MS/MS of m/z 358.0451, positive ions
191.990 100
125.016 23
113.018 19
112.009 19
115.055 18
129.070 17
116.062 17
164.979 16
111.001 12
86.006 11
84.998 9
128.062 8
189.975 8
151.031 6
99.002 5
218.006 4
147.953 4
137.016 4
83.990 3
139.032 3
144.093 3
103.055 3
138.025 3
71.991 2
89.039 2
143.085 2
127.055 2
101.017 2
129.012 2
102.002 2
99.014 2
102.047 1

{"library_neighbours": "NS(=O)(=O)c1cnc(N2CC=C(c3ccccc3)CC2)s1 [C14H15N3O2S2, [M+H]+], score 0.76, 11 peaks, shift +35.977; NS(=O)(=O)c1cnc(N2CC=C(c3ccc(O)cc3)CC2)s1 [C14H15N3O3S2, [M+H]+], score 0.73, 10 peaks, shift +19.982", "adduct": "[M+H]+", "formula": "C14H16ClN3O2S2", "precursor_ion": "C14H17ClN3O2S2+", "smiles": "NS(=O)(=O)c1cnc(N2CCC(c3ccc(Cl)cc3)CC2)s1", "instrument": "Bruker timsTOF Pro 2", "collision_energy": "60 eV", "ccs": "188.2"}
